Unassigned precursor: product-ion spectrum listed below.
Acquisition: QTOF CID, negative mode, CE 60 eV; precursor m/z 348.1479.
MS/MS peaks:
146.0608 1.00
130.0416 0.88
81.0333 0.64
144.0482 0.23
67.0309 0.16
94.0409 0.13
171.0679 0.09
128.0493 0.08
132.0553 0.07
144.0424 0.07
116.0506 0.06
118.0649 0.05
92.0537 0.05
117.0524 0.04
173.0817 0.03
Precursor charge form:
[M-H]-
What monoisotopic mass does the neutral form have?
349.1539
Composition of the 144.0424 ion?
C7H4N4-
Empirical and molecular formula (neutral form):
C19H19N5O2
Best-matching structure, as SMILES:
O=C(Nc1ccnn1Cc1ccccn1)NC1c2ccccc2CC1O
